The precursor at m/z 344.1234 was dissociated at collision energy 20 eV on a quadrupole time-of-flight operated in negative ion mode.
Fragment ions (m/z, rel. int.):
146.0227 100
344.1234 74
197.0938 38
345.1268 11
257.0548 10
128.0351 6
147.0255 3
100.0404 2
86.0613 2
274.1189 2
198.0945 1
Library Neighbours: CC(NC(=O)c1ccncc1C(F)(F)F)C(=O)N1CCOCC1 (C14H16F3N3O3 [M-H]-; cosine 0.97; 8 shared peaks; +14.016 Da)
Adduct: [M-H]-
Candidate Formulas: C10H24FN5O3S2 (+0.6 ppm), C15H18F3N3O3 (+1.9 ppm), C10H25ClN5O4P (-7.5 ppm); 67 CHNOPSFCl formulas within 10 ppm
Formula: C15H18F3N3O3
Fragments: 257.0548 C11H8F3N2O2-; 197.0938 C9H13N2O3-; 146.0227 C6H3F3N-
Smiles: CCC(NC(=O)c1cccnc1C(F)(F)F)C(=O)N1CCOCC1
